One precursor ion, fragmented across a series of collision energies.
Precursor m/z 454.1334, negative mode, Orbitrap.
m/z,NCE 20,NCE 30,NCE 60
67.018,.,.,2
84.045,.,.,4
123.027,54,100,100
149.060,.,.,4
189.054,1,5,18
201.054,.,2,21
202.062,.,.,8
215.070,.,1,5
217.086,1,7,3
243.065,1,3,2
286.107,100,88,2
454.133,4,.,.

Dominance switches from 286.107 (C16H16NO4-) to 123.027 (C7H7S-) across the collision energy range.
ADDUCT: [M-H]-
FORMULA: C24H25NO6S
NAME: EiM07-29140
SMILES: Cc1c(CCC(=O)NC(CSCc2ccccc2)C(=O)O)c(=O)oc2c(C)c(O)ccc12
